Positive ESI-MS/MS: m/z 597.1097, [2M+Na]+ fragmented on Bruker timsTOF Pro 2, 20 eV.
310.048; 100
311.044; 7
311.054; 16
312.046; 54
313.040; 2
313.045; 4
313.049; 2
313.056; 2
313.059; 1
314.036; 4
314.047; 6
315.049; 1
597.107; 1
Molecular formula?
C12H15Cl2N3O
Give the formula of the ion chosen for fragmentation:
C24H30Cl4N6NaO2+
Exercise: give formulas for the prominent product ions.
310.048 C12H15Cl2N3NaO+
DBE:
6
